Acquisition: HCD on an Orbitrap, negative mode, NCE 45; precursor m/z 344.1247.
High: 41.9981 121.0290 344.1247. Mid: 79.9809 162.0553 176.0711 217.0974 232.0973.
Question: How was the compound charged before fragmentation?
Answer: [M-H]-
Question: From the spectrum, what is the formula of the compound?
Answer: C17H19N3O5
Question: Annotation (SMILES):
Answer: CC1(c2cccc(C(=O)N3CC4COCC(C3)O4)c2)NC(=O)NC1=O
